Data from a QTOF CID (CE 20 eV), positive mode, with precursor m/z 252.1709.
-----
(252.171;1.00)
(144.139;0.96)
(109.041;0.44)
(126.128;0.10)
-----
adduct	[M+H]+
candidate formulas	C13H21N3O2 (+1.0 ppm), C11H26NO3P (-5.6 ppm), C12H26ClNO2 (-6.3 ppm); 5 CHNOPSFCl formulas within 10 ppm
formula	C13H21N3O2
name	[1-(5-methyl-1H-pyrazole-4-carbonyl)-3-(propan-2-yl)pyrrolidin-3-yl]methanol
smiles	Cc1[nH]ncc1C(=O)N1CCC(CO)(C(C)C)C1
